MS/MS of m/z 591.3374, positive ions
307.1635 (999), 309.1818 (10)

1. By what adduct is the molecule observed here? [2M+Na]+
2. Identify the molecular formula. C14H24N2O4
3. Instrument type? Bruker timsTOF Pro 2
4. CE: 20 eV
5. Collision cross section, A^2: 236.7
